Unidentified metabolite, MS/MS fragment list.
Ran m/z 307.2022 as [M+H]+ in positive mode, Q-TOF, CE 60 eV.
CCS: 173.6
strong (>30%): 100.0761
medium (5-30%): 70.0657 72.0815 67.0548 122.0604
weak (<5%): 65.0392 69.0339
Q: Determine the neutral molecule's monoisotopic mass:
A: 306.1943
Q: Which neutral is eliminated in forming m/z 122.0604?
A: C10H19NO2
Q: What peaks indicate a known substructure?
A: 100.0761 = methylene-morpholinium
Q: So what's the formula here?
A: C17H26N2O3
Q: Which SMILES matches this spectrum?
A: COC1CCCC1C1COCCN1Cc1ncc(C2CC2)o1
